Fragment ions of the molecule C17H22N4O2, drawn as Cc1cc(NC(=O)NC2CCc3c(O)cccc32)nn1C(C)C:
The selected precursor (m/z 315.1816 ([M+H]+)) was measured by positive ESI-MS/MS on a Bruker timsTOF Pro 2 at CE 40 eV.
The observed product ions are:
+++ above 30% of base peak: 124.0511 [C5H6N3O+], 133.0649 [C9H9O+]
++ 5-30%: 98.0715 [C4H8N3+], 105.0702 [C8H9+], 141.0787 [C5H9N4O+], 166.0984 [C8H12N3O+], 183.1252 [C8H15N4O+]
CCS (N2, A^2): 179.5
